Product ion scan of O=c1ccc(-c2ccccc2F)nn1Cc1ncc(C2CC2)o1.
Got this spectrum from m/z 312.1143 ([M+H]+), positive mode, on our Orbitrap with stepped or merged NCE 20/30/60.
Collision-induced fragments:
41.039 : 3
65.038 : 9
67.054 : 69
69.033 : 4
94.065 : 2
122.060 : 100
312.115 : 20
